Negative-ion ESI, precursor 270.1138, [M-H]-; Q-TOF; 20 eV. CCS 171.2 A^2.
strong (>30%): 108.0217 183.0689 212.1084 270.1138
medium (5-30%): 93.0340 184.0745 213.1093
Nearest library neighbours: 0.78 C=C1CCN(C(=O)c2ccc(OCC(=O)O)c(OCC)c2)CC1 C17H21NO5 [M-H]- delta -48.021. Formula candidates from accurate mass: C16H17NO3 (+0.9 ppm), C10H23Cl2N3O (-2.7 ppm), C7H22N5O2PS (-7.8 ppm); 22 CHNOPSFCl formulas within 10 ppm. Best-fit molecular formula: C16H17NO3. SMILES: CCOc1ccc(OCC(=O)Nc2ccccc2)cc1.
